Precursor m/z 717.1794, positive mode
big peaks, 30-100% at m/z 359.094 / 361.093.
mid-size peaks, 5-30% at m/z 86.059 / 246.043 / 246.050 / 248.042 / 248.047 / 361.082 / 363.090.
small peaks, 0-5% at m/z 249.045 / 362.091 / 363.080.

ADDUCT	[2M+H]+
FORMULA	C16H20Cl2N2O3
PRECURSOR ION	C32H41Cl4N4O6+
SMILES	O=C(C1CC(O)CN1)N1CCCC(Oc2ccc(Cl)c(Cl)c2)C1
INSTRUMENT	Bruker timsTOF Pro 2
COLLISION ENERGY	stepped 20/40/60 eV
CCS	244.9
